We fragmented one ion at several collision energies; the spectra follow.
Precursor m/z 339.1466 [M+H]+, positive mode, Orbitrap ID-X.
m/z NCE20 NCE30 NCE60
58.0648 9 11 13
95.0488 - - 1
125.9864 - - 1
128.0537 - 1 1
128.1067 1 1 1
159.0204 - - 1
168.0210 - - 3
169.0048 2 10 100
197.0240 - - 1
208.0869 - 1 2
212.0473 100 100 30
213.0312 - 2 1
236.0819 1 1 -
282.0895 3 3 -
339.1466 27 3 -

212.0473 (C10H11ClNO2+) is most intense at low collision energy but is overtaken by 169.0048 (C8H6ClO2+) at high collision energy.
Question: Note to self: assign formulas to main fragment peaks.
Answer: 212.0473 C10H11ClNO2+; 169.0048 C8H6ClO2+; 58.0648 C3H8N+
Question: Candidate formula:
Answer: C17H23ClN2O3
Question: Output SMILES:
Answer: CCN1CCC2(CC1)OCCN2C(=O)c1ccc(OC)c(Cl)c1
Question: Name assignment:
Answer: 4-(3-chloro-4-methoxybenzoyl)-8-ethyl-1-oxa-4,8-diazaspiro[4.5]decane
